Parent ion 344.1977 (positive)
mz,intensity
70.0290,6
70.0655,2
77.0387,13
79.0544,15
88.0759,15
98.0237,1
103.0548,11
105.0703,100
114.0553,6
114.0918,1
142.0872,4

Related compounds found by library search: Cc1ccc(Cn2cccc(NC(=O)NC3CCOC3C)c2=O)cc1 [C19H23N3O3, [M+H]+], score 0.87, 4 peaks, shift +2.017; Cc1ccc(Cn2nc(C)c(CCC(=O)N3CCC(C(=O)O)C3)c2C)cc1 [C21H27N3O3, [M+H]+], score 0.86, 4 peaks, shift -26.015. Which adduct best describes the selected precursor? [M+H]+. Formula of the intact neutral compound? C19H25N3O3. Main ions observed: 142.0872 C7H12NO2+, 114.0553 C5H8NO2+, 105.0703 C8H9+, 103.0548 C8H7+, 88.0759 C4H10NO+, 79.0544 C6H7+, 77.0387 C6H5+, 70.0290 C3H4NO+. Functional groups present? amide; urea; benzene ring; morpholine; alkyne. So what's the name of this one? 3-[(4-methylphenyl)methyl]-1-[3-(morpholin-4-yl)-3-oxopropyl]-3-(prop-2-yn-1-yl)urea. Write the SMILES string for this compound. C#CCN(Cc1ccc(C)cc1)C(=O)NCCC(=O)N1CCOCC1. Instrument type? Bruker timsTOF Pro 2. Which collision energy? 60 eV. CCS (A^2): 187.0.
